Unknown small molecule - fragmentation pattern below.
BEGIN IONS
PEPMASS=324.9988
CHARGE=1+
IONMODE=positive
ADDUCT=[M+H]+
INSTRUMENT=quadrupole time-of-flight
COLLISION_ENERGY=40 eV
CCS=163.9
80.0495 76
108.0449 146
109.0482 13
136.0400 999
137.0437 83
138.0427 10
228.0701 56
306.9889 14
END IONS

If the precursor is [M+H]+, then M = 324.9988 - 1.0073 = 323.9915 Da.
Elemental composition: C13H10BrFN2O2, +1.7 ppm, RDBE 9.
Fragment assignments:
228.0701 C13H9FN2O+, loss of BrH2O
136.0400 C7H6NO2+, loss of C6H5BrFN
108.0449 C6H6NO+, loss of C7H5BrFNO
80.0495 C5H6N+, loss of C8H5BrFNO2
Fragments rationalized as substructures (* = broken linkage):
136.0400 *C(=O)c1ccc(C)[nH]c1=O
108.0449 *c1ccc(C)[nH]c1=O
Hence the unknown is Cc1ccc(C(=O)Nc2ccc(F)c(Br)c2)c(=O)[nH]1, corresponding to C13H10BrFN2O2.
